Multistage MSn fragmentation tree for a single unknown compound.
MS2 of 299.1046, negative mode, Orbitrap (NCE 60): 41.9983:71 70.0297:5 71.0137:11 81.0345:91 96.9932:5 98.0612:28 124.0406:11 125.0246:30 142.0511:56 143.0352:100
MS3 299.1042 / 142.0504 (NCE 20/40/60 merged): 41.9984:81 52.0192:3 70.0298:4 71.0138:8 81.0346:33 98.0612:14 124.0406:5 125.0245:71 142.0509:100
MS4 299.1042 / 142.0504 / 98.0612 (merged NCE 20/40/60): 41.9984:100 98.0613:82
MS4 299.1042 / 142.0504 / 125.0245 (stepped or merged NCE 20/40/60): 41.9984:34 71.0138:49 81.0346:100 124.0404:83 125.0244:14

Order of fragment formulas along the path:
C16H15N2O4-, minus C10H7NO gives C6H8NO3-, minus CO2 gives C5H8NO-
C16H15N2O4-, minus C10H7NO gives C6H8NO3-, minus H3N gives C6H5O3-
adduct	[M-H]-
formula	C16H16N2O4
smiles	O=C(O)C1CCC1C(=O)NCc1c[nH]c(=O)c2ccccc12
